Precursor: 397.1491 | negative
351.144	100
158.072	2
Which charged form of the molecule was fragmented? [M+HCOO]-
Neutral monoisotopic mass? 352.1511
Possible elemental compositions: C19H25FO3S (+0.2 ppm), C17H19F3N4O (-0.6 ppm), C14H29ClN4S2 (-3.7 ppm); 29 CHNOPSFCl formulas within 5 ppm
Proposed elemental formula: C17H19F3N4O
Any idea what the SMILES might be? Cn1nc(-c2cccnc2)cc1C(=O)NC1(C(F)(F)F)CCCCC1
Instrument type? Orbitrap ID-X
Which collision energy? NCE 20%
